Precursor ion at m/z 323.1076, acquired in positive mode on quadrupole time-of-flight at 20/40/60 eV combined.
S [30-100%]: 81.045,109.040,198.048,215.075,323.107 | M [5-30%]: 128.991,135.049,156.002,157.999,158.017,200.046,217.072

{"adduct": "[M+H]+", "neutral_mass": "322.0997", "precursor_ion": "C15H17ClFN4O+", "fragments": "215.075 C10H13ClFN2+; 198.048 C10H10ClFN+; 158.017 C7H6ClFN+; 156.002 C7H4ClFN+; 135.049 C8H6FN+; 128.991 C6H3ClF+; 109.040 C5H5N2O+; 81.045 C4H5N2+", "formula": "C15H16ClFN4O", "rdbe": "9", "groups": "amide; aniline nitrogen; benzene ring; pyrrolidine; pyrazole; aryl fluoride; aryl chloride", "smiles": "c1cc(F)c(Cl)cc1N1CCC(NC(=O)Cc2ccn[nH]2)C1", "name": "N-[1-(3-chloro-4-fluorophenyl)pyrrolidin-3-yl]-2-(1H-pyrazol-5-yl)acetamide"}
